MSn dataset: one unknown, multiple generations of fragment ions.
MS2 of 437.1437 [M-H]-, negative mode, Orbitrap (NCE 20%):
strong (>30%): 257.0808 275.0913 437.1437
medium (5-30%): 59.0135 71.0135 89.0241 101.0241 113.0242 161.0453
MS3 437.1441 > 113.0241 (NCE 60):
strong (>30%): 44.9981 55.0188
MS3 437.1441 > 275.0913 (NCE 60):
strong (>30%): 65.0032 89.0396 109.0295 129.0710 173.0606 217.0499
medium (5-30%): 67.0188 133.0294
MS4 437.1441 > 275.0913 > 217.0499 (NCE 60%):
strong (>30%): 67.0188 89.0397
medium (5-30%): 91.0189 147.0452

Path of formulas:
C21H25O10- -(C16H20O7)-> C5H5O3-
C21H25O10- -(C6H10O5)-> C15H15O5- -(C3H6O)-> C12H9O4-
{"formula": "C21H26O10", "np_class": "Polyketides > Chromanes > Chromones", "name": "Monnieriside g", "smiles": "Cc1cc(=O)c2c(O)c3c(cc2o1)OC(C(C)(C)OC1OC(CO)C(O)C(O)C1O)C3", "reported_from": "Cnidium monnieri"}
